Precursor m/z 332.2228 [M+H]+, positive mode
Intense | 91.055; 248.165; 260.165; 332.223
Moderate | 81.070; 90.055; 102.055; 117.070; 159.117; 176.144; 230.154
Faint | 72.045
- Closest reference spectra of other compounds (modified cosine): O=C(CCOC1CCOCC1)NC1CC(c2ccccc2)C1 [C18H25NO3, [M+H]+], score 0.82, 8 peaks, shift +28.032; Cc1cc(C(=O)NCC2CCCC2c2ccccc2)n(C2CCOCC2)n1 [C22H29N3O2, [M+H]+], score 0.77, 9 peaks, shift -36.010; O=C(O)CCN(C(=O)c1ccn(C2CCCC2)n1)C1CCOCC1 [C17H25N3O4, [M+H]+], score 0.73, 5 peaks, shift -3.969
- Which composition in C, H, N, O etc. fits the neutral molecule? C20H29NO3
- Fragment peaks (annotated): 260.165 C16H22NO2+; 248.165 C15H22NO2+; 176.144 C12H18N+; 159.117 C12H15+; 117.070 C9H9+; 102.055 C4H8NO2+; 91.055 C7H7+; 81.070 C6H9+
- Please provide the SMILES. O=C(CCOC1CCOCC1)NC1CCCCC1c1ccccc1
- Instrument: Bruker timsTOF Pro 2
- Energy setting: 20/40/60 eV combined
- Collision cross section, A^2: 183.2
